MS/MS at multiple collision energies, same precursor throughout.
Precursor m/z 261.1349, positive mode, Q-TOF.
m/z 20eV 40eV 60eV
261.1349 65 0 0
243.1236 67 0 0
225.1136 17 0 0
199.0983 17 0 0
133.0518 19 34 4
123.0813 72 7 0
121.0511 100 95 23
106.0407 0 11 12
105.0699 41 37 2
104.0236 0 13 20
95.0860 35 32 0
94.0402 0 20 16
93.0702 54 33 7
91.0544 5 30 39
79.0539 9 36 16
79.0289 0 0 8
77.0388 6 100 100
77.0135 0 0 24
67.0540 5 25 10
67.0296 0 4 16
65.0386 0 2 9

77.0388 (C6H5+) becomes the base peak at high energy, while 121.0511 (C5H5N4+) holds that role at low energy.
ADDUCT: [M+H]+
FRAGMENTS: 243.1236 C13H15N4O+, 225.1136 C13H13N4+, 199.0983 C11H11N4+, 133.0518 C6H5N4+, 123.0813 C8H11O+, 121.0511 C5H5N4+, 106.0407 C5H4N3+, 105.0699 C8H9+
FORMULA: C13H16N4O2
NAME: 5-{[(1R,3R)-3-hydroxy-7-oxaspiro[3.5]nonan-1-yl]amino}pyrazine-2-carbonitrile
SMILES: N#Cc1cnc(NC2CC(O)C23CCOCC3)cn1
